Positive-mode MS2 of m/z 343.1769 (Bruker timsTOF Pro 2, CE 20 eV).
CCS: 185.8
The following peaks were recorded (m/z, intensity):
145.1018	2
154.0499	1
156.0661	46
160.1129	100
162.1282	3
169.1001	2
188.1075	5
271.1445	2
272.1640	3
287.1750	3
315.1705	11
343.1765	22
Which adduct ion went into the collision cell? [M+H]+
Molecular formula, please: C18H22N4O3
Putative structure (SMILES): Cc1cc(C)c2c(c1)CN(C(=O)c1cn(C3COCC3O)nn1)CC2
